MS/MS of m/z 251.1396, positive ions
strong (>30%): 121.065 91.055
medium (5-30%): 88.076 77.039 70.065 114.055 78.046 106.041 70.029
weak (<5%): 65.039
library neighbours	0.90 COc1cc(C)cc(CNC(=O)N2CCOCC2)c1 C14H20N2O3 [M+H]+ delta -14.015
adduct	[M+H]+
neutral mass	250.1317
formula	C13H18N2O3
fragments	121.065 C8H9O+; 91.055 C7H7+; 88.076 C4H10NO+; 77.039 C6H5+; 70.065 C4H8N+
diagnostic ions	91.055 = benzyl/tropylium; 77.039 = phenyl
smiles	C1COCCN1C(=O)NCc1cccc(OC)c1
instrument	Bruker timsTOF Pro 2
collision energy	40 eV
ccs	157.9
